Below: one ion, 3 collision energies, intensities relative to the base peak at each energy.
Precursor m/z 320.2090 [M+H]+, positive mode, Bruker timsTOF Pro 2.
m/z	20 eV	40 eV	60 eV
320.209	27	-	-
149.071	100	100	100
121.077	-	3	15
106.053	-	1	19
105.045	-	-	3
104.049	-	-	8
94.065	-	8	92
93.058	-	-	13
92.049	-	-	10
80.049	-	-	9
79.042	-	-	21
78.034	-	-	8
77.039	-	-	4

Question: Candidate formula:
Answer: C16H25N5O2
Question: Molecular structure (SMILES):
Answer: CNC(=O)CN1CCC(NC(=O)c2ccc(N(C)C)nc2)CC1
